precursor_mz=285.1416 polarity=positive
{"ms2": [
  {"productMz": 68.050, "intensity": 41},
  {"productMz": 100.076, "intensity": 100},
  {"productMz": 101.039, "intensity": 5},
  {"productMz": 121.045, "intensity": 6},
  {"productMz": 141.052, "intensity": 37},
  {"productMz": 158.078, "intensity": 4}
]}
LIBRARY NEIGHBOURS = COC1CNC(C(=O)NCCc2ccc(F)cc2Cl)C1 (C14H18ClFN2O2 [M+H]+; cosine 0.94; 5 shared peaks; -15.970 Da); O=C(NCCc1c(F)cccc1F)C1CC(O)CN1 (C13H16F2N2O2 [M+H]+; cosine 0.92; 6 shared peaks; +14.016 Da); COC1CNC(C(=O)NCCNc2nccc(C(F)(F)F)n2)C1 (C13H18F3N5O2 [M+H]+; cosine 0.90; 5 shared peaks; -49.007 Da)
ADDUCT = [M+H]+
NEUTRAL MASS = 284.1336
FORMULA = C14H18F2N2O2
SMILES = COC1CNC(C(=O)NCCc2c(F)cccc2F)C1
NAME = (2S,4S)-N-[2-(2,6-difluorophenyl)ethyl]-4-methoxypyrrolidine-2-carboxamide
INSTRUMENT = Bruker timsTOF Pro 2
COLLISION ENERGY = 40 eV
CCS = 164.4
